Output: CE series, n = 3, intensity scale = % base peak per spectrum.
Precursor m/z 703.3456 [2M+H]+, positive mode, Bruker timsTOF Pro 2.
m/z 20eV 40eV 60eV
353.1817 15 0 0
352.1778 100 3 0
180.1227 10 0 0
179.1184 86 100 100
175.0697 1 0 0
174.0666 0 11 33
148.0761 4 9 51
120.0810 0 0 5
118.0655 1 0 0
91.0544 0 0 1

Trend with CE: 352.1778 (C19H22N5O2+) dominant early, 179.1184 (C10H15N2O+) dominant late.
1. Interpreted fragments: 352.1778 C19H22N5O2+, 179.1184 C10H15N2O+, 174.0666 C9H8N3O+, 148.0761 C9H10NO+
2. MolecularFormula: C19H21N5O2
3. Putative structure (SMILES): CNC(=O)c1ccc(CN(C)Cc2c(O)nnn2-c2ccccc2)cc1
4. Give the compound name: 4-({[(4-hydroxy-1-phenyl-1H-1,2,3-triazol-5-yl)methyl](methyl)amino}methyl)-N-methylbenzamide
